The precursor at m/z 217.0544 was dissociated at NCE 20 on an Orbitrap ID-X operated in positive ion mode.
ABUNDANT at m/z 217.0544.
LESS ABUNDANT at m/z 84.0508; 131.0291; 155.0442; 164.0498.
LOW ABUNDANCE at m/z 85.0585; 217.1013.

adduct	[M+H-H2O]+
neutral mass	234.0575
formula	C10H10N4OS
precursor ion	C10H9N4S+
